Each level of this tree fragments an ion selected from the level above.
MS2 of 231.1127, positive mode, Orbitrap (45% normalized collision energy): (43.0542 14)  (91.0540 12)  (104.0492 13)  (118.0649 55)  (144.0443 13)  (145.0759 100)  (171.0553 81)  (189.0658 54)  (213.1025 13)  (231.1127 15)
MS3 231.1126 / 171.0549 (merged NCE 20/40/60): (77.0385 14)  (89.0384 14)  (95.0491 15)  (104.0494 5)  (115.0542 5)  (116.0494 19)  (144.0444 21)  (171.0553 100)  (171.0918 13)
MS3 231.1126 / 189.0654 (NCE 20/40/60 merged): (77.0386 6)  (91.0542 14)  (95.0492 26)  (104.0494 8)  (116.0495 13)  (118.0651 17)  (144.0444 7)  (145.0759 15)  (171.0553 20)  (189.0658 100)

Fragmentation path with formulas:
C13H15N2O2+, minus C3H8O gives C10H7N2O+
C13H15N2O2+, minus C3H6 gives C10H9N2O2+
1. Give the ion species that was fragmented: [M+H]+
2. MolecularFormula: C13H14N2O2
3. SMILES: c1ccccc1-n1cc(C(=O)O)c(C(C)C)n1
4. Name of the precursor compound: 1-phenyl-3-(propan-2-yl)-1H-pyrazole-4-carboxylic acid
